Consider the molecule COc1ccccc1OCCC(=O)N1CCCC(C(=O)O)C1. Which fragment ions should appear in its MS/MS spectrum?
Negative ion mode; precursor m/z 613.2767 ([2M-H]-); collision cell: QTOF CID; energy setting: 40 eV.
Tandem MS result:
108.0221 [4] "C6H4O2-"
123.0452 [27] "C7H7O2-"
138.0926 [13] "C8H12NO-"
182.0822 [100] "C9H12NO3-"
306.1336 [20] "C16H20NO5-"
